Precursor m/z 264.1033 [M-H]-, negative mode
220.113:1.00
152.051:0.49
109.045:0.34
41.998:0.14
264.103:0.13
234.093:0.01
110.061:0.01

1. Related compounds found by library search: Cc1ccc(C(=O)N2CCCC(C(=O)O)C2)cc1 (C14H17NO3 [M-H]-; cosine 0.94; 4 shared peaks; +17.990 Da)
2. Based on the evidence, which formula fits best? C14H16FNO3
3. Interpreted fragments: 220.113 C13H15FNO-, 109.045 C7H6F-, 41.998 CNO-
4. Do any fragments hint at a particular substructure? 41.998 = cyanate
5. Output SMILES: c1(F)cc(C(=O)N2CCC(C)(C(=O)O)C2)ccc1C
6. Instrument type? Orbitrap ID-X
7. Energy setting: NCE 30%
